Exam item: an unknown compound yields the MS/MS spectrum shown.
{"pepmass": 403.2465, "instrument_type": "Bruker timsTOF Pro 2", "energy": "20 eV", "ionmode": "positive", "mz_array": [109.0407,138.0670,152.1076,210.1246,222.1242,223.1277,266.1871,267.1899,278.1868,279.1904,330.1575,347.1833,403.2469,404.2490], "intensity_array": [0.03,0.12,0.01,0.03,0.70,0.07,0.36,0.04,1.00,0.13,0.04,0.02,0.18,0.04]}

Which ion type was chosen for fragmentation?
[M+H]+
Identify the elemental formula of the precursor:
C20H31N6O3+
What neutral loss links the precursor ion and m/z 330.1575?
C4H11N
Deduce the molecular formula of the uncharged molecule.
C20H30N6O3
Write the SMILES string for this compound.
COCCn1cc(C2C(CNC(=O)c3c[nH]c(C)n3)CC(=O)N2C(C)(C)C)cn1
